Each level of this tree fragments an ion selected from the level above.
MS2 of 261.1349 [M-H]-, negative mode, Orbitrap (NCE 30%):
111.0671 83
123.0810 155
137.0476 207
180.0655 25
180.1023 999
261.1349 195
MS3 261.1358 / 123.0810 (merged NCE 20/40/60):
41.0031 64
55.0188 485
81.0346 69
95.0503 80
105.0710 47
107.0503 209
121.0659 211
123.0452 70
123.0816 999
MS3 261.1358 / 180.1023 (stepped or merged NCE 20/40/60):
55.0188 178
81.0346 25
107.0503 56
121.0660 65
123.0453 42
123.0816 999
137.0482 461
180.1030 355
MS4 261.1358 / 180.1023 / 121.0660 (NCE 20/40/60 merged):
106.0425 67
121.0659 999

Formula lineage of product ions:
C13H17N4O2-, minus C5H6N4O gives C8H11O-
C13H17N4O2-, minus C3H3N3 gives C10H14NO2-, minus C2H5NO gives C8H9O-
Question: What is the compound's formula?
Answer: C13H18N4O2
Question: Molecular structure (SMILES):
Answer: Cc1oc(C(C)C)cc1C(=O)N(C)Cc1ncn[nH]1
